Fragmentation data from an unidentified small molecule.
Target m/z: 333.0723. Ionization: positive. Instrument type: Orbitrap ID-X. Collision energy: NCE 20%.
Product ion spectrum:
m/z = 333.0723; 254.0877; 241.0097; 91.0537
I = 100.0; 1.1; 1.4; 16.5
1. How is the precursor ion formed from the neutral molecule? [M+H]+
2. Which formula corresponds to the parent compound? C16H16N2O2S2
3. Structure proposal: CN(Cc1ccccc1)c1nc2c(S(C)(=O)=O)cccc2s1
